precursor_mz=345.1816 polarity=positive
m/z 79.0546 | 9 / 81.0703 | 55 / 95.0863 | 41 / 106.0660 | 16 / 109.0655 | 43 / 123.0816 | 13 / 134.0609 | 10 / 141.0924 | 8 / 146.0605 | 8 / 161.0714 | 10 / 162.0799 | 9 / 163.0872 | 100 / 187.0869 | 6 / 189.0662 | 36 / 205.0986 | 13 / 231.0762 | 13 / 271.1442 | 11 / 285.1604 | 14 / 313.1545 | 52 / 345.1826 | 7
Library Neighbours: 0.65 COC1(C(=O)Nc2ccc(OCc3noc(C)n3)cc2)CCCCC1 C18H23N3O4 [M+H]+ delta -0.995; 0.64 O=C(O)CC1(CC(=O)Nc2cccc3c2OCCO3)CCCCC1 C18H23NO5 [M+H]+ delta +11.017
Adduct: [M+H]+
Candidate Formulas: C12H21F5N6 (-1.3 ppm), C19H24N2O4 (+2.1 ppm), C15H31F2O2PS (-2.1 ppm); 53 CHNOPSFCl formulas within 10 ppm
Formula: C19H24N2O4
Fragments: 313.1545 C18H21N2O3+, 163.0872 C9H11N2O+, 81.0703 C6H9+
Neutral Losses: CH4O (methanol) to 313.1545
Smiles: N1(C)Cc2c(NC(=O)CC3(CC(=O)OC)CCCC3)cccc2C1=O
Instrument: Bruker timsTOF Pro 2
Collision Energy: 40 eV
Ccs: 185.7
